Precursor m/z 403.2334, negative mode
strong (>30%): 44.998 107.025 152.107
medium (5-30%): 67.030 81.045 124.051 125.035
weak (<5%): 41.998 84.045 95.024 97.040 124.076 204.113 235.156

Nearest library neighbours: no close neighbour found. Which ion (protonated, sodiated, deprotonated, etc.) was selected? [M+HCOO]-. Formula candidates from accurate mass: C15H30F4N4O (-1.1 ppm), C17H34ClF3N2 (-3.0 ppm), C10H28F2N10O2 (-3.6 ppm), C20H30N4O2 (-4.7 ppm); 13 CHNOPSFCl formulas within 5 ppm. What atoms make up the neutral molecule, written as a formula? C20H30N4O2. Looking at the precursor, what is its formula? C21H31N4O4-. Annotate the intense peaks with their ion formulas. 152.107 C9H14NO-, 124.051 C5H6N3O-, 107.025 C5H3N2O-, 81.045 C4H5N2-, 67.030 C3H3N2-. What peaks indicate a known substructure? 41.998 = cyanate. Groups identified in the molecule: amide; pyrazole. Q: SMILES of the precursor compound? CN(C(=O)C1CC2(CCC2)C1)C1CCCN(C(=O)Cc2ccn[nH]2)CC1. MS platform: Orbitrap ID-X. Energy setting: NCE 60.
